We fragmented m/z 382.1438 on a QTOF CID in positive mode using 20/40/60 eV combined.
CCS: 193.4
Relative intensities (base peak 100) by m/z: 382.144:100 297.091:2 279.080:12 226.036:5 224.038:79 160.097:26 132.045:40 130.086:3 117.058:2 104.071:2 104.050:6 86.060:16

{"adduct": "[M+H]+", "neutral_mass": "381.1358", "precursor_ion": "C17H24N3O5S+", "fragments": "224.038 C10H10NO3S+, 132.045 C8H6NO+, 86.060 C4H8NO+", "formula": "C17H23N3O5S", "rdbe": "8", "groups": "amide, aniline nitrogen, sulfonamide, benzene ring", "name": "2-({1-[4-(1,1-dioxo-1lambda6,2-thiazolidin-2-yl)benzoyl]azetidin-3-yl}oxy)-N,N-dimethylacetamide", "smiles": "CN(C)C(=O)COC1CN(C(=O)c2ccc(N3CCCS3(=O)=O)cc2)C1"}
